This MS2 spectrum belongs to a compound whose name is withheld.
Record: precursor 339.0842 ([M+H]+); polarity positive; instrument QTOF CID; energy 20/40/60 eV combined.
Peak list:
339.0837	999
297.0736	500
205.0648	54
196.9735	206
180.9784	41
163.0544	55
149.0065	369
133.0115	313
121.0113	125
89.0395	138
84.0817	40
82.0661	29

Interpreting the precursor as [M+H]+ gives M = 339.0842 - 1.0073, i.e. 338.0769 Da.
Candidates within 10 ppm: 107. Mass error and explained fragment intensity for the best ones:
C23H14OS +1.1 ppm, 83%
C15H15F5OS +1.6 ppm, 83%
C13H12F2N6OS +2.3 ppm, 87%
C9H17F3N2O6S +2.9 ppm, 93%
C15H18N2O3S2 +3.1 ppm, 100%
Fragment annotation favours C15H18N2O3S2, with a +3.1 ppm error and RDBE of 8.
Product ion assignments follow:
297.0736 C13H17N2O2S2+, loss of ketene (C2H2O)
196.9735 C8H5O2S2+, loss of C7H14N2O
180.9784 C8H5OS2+, loss of C7H14N2O2
133.0115 C8H5S+, loss of C7H14N2O3S
84.0817 C5H10N+, loss of C10H9NO3S2
Observed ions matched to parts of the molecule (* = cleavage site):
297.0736 *N1CCC(CNS(=O)(=O)c2csc3ccccc23)C1
196.9735 *S(=O)(=O)c1csc2ccccc12
133.0115 *c1csc2ccccc12
84.0817 *CC1CCN(*)C1
This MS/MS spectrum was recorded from CC(=O)N1CCC(CNS(=O)(=O)c2csc3ccccc23)C1, which has the formula C15H18N2O3S2.
